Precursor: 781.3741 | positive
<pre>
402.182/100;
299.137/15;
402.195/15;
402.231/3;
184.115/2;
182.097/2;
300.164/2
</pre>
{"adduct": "[2M+Na]+", "formula": "C19H29N3O3S", "precursor_ion": "C38H58N6NaO6S2+", "fragments": "402.182 C19H29N3NaO3S+; 299.137 C15H20N2NaO3+", "rdbe": "7", "name": "2-(oxan-4-yl)-N-{[1-(thiomorpholin-4-yl)cyclopentyl]methyl}-1,3-oxazole-4-carboxamide", "smiles": "n1c(C(=O)NCC2(N3CCSCC3)CCCC2)coc1C1CCOCC1", "instrument": "Bruker timsTOF Pro 2", "collision_energy": "60 eV", "ccs": "289.1"}
